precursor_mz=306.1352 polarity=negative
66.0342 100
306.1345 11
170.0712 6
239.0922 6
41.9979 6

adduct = [M-H]-
formula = C17H17N5O
precursor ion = C17H16N5O-
rdbe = 12
smiles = O=C(NCCn1cccc1)c1cccc(Nc2ncccn2)c1
instrument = Orbitrap ID-X
collision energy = NCE 45%
